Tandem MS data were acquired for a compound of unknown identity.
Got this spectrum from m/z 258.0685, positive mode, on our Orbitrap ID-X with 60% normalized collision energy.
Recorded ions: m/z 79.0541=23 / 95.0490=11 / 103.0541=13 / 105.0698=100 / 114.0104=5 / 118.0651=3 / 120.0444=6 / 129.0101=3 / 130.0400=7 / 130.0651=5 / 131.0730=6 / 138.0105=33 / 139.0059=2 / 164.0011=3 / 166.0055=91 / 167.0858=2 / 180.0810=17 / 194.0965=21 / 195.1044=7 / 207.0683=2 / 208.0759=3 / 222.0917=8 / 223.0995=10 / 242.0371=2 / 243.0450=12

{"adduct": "[M+H]+", "formula": "C15H12ClNO", "smiles": "Cc1ccc(C2=Nc3ccc(Cl)cc3OC2)cc1"}
